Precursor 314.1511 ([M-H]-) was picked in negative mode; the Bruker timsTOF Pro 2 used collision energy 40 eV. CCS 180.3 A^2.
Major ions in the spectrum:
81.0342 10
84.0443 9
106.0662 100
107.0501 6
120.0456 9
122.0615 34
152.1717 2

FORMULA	C17H21N3O3
SMILES	c1(CCNC(=O)N2CCOC(c3ccco3)C2)ccncc1C
